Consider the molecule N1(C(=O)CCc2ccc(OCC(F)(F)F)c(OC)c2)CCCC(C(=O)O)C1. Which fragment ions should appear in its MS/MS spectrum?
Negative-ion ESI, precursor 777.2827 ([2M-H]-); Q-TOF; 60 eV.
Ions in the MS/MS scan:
strong (>30%): 128.072 [C6H10NO2-] 344.148 [C17H21F3NO3-]
medium (5-30%): 149.060 [C9H9O2-] 260.129 [C15H18NO3-]
weak (<5%): 260.134
Collision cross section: 263.7
